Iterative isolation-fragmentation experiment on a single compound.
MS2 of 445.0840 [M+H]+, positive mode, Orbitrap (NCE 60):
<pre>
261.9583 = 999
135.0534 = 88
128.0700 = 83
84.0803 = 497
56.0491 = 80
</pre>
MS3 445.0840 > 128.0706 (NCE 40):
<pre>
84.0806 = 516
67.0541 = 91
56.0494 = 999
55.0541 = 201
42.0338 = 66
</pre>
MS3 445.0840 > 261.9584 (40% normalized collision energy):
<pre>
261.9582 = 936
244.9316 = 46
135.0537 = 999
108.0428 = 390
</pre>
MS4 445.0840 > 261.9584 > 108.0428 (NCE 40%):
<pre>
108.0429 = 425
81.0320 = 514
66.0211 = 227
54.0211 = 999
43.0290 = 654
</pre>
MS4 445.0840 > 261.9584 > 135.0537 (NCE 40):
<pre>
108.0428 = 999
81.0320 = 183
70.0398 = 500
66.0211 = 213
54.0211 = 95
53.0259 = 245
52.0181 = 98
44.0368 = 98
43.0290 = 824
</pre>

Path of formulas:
C15H22IN6O2+ -(C9H12IN5)-> C6H10NO2+
C15H22IN6O2+ -(C10H17NO2)-> C5H5IN5+ -(I)-> C5H5N5+
Formula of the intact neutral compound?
C15H21IN6O2
Predicted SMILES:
CC(C)(C)OC(=O)N1CCCC(n2nc(I)c3c(N)ncnc32)C1
